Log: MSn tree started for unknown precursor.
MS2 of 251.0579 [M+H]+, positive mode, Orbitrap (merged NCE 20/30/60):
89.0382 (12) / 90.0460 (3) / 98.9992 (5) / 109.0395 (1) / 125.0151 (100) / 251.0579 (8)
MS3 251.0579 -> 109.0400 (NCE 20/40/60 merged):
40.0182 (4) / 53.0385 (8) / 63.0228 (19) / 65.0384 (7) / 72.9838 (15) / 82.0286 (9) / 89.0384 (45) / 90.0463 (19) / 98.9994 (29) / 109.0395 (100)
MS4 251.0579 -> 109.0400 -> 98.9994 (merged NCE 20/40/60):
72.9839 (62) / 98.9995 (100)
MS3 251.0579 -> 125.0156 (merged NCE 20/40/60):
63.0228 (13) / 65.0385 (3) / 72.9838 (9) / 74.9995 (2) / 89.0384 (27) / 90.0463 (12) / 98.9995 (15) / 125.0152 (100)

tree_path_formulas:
C12H12ClN2O2+ -(C7H7ClO)-> C5H5N2O+
C12H12ClN2O2+ -(C5H6N2O2)-> C7H6Cl+
{"formula": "C12H11ClN2O2", "smiles": "Cc1nn(Cc2cccc(Cl)c2)cc1C(=O)O"}
